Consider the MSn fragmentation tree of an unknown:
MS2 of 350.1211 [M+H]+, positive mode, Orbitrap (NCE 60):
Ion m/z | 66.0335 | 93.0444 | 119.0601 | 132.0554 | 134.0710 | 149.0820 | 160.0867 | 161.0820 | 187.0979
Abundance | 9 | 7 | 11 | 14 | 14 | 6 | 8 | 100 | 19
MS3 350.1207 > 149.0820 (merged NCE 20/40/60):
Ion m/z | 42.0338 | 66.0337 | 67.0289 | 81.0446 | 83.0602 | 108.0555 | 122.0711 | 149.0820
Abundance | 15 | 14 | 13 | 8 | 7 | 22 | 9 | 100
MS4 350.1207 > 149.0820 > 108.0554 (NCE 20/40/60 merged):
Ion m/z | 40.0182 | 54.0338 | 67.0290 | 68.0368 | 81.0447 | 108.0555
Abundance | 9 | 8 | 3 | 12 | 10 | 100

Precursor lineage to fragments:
C16H15F3N5O+ -(C9H6F3NO)-> C7H9N4+ -(C2H3N)-> C5H6N3+
Which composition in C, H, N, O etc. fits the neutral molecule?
C16H14F3N5O
SMILES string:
Cc1cc(N2CC(Oc3ccnc(C(F)(F)F)c3)C2)n2nccc2n1
